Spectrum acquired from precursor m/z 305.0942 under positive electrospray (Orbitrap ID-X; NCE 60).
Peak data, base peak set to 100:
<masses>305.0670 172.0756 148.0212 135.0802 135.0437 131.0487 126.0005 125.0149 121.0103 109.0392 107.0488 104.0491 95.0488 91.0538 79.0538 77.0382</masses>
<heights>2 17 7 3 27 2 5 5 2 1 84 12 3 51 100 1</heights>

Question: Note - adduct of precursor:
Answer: [M+H]+
Question: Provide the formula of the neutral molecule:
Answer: C15H16N2O3S
Question: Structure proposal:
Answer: CCOC(=O)C(Sc1nc(=O)cc(C)[nH]1)c1ccccc1
Question: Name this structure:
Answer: ETHYL 2-[(4-HYDROXY-6-METHYLPYRIMIDIN-2-YL)SULFANYL]-2-PHENYLACETATE
